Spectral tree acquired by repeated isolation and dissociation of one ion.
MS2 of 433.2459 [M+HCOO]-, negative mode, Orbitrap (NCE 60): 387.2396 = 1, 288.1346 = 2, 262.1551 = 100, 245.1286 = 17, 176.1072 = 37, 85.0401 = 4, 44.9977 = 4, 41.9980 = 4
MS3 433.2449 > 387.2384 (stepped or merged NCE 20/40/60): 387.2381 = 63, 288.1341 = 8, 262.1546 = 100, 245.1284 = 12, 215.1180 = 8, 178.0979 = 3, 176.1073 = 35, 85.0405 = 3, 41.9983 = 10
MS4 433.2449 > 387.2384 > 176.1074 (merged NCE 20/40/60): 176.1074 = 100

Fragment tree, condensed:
C22H33N4O5- -(CH2O2)-> C21H31N4O3- -(C10H17N3O2)-> C11H14NO-
- Give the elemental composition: C21H32N4O3
- Tentative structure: c1(C(=O)NCCNC(=O)NC2CCCCC2)ccc(NC(=O)C(C)(C)C)cc1
- Name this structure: N-(2-(3-cyclohexylureido)ethyl)-4-pivalamidobenzamide
